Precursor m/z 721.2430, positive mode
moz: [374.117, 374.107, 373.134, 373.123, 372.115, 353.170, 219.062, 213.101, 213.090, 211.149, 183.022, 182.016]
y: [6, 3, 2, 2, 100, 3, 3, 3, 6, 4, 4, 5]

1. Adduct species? [2M+Na]+
2. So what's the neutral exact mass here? 349.1260
3. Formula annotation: C17H20FN3O2S
4. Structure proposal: Cc1c(S(=O)(=O)N2CC3(CCCC3)c3c(F)cccc32)cnn1C
5. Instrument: Bruker timsTOF Pro 2
6. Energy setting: 60 eV
7. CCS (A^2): 262.4
